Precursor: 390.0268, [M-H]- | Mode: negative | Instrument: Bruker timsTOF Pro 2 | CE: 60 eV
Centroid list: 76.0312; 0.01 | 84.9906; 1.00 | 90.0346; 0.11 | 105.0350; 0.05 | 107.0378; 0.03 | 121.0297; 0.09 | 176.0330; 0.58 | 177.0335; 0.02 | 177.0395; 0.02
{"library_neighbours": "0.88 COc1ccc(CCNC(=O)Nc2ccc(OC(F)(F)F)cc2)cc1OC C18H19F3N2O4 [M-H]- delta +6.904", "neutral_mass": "391.0337", "formula": "C15H12F3NO6S", "smiles": "COc1ccc(C(=O)O)cc1S(=O)(=O)Nc1ccccc1OC(F)(F)F"}
